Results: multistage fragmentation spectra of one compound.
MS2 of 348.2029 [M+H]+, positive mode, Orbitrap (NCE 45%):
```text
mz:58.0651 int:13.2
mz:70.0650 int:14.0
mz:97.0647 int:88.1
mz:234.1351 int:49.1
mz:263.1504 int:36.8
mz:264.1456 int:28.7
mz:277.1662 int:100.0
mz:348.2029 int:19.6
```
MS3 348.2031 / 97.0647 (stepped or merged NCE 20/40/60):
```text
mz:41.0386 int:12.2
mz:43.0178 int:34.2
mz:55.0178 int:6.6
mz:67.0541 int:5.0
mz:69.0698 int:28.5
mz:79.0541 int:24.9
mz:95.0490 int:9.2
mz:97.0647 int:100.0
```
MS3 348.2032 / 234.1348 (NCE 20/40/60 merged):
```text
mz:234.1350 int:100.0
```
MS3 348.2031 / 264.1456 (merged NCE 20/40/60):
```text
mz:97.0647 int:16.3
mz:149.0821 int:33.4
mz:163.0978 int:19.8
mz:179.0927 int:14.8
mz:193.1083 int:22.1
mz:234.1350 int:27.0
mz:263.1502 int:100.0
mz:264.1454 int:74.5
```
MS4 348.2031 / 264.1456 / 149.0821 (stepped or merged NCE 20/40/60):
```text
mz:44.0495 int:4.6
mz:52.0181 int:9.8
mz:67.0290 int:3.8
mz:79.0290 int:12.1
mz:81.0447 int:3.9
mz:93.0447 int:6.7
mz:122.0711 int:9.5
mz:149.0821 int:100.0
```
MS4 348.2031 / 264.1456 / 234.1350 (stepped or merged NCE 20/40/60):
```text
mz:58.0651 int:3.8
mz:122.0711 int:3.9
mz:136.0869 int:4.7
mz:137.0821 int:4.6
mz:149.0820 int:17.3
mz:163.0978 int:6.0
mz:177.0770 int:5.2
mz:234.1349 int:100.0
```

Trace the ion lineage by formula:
C17H26N5O3+, minus C11H17N5O2 gives C6H9O+
C17H26N5O3+, minus C6H10O2 gives C11H16N5O+
C17H26N5O3+, minus C5H8O gives C12H18N5O2+, minus C5H9NO2 gives C7H9N4+
C17H26N5O3+, minus C5H8O gives C12H18N5O2+, minus CH2O gives C11H16N5O+
{"formula": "C17H25N5O3", "smiles": "CN1CCN(c2cc(N3CCOC4(CCCOC4)C3)ncn2)CC1=O"}
